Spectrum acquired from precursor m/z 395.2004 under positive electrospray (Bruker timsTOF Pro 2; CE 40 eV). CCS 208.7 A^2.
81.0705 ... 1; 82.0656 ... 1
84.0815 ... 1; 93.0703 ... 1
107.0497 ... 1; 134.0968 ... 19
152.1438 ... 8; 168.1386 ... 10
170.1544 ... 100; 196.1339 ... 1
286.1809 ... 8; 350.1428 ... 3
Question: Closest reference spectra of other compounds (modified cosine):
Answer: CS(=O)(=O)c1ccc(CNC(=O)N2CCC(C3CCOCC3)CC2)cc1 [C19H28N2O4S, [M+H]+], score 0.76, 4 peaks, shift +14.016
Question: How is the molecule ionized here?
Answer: [M+H]+
Question: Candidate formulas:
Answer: C20H30N2O4S (+1.3 ppm), C23H29F3S (-2.7 ppm), C17H29ClF2N4O2 (-4.0 ppm), C21H31O5P (+5.6 ppm), C26H25F3 (+5.8 ppm); 86 CHNOPSFCl formulas within 10 ppm
Question: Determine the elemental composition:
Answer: C20H30N2O4S
Question: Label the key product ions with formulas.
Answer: 170.1544 C10H20NO+, 168.1386 C10H18NO+, 134.0968 C9H12N+
Question: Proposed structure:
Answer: C(C)NS(=O)(=O)c1ccc(CC(=O)N2CCC(C3CCCOC3)CC2)cc1
